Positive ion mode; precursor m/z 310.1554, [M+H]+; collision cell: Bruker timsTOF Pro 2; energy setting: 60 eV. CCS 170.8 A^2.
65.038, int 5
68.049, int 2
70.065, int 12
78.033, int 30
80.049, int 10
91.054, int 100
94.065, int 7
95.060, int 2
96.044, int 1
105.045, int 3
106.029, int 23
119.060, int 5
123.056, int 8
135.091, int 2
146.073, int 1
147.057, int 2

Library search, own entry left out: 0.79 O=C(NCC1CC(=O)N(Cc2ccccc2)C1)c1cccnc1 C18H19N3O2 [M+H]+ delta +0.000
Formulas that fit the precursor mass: C18H19N3O2 (+1.3 ppm), C16H24NO3P (-4.1 ppm), C14H25ClFNO3 (-8.3 ppm), C16H18F3N3 (+9.2 ppm), C14H15N9 (+10.0 ppm); 27 CHNOPSFCl formulas within 10 ppm
What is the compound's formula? C18H19N3O2
Candidate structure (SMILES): O=C(NC1CCN(C(=O)Cc2ccccc2)C1)c1ccncc1
